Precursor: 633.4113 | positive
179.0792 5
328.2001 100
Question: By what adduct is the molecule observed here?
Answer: [2M+Na]+
Question: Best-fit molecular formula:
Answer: C17H27N3O2
Question: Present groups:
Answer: amide, urea, benzene ring
Question: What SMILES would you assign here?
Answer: CCc1ccc(CN(C)C(=O)NCCNC(=O)C(C)C)cc1
Question: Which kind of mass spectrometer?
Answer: Bruker timsTOF Pro 2
Question: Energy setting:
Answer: 40 eV
Question: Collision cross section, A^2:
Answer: 258.9
